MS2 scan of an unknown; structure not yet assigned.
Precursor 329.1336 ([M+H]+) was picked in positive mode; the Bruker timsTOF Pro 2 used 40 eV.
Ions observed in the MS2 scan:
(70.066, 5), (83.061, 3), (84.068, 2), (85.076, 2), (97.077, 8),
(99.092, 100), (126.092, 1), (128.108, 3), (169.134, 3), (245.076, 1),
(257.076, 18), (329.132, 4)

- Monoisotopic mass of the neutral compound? 328.1257
- Molecular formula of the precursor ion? C15H22FN2O3S+
- What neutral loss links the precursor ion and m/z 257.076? C4H8O
- Give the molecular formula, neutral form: C15H21FN2O3S
- Putative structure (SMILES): O=S(=O)(c1ccccc1F)N1CCN(CC2CCOC2)CC1
